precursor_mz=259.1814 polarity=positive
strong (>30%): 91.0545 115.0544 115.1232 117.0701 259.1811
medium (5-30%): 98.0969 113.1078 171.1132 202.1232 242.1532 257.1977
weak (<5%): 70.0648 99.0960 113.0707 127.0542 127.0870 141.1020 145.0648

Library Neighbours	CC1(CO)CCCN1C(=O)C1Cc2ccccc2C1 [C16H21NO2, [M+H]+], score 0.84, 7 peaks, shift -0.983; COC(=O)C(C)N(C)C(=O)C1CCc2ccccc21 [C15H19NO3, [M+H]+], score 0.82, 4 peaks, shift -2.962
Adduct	[M+H-NH3]+
Neutral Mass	275.1998
Candidate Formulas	C14H30NO2P (-2.7 ppm), C16H25N3O (+3.3 ppm), C13H29N3OS (-8.9 ppm); 6 CHNOPSFCl formulas within 10 ppm
Formula	C16H25N3O
Fragments	242.1532 C16H20NO+, 202.1232 C13H16NO+, 117.0701 C9H9+, 115.1232 C6H15N2+, 115.0544 C9H7+, 113.1078 C6H13N2+, 98.0969 C6H12N+, 91.0545 C7H7+
Smiles	CC1CN(C(=O)CCC(N)c2ccccc2)CC(C)N1
Instrument	Bruker timsTOF Pro 2
Collision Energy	20/40/60 eV combined
Ccs	163.0
